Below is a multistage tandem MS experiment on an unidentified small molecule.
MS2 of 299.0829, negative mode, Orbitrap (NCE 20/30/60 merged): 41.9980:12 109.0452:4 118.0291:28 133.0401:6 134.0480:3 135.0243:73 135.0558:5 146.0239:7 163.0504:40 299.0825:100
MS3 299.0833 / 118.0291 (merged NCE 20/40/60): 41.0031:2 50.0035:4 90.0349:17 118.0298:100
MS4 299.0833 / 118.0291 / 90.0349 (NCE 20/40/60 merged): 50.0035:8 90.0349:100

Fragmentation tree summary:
C16H12FN2O3-, minus C9H8FNO2 gives C7H4NO-, minus CO gives C6H4N-
Adduct: [M-H]-
State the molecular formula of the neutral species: C16H13FN2O3
Structural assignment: c1cc(CC(=O)NN=Cc2ccc3c(c2)OCO3)ccc1F
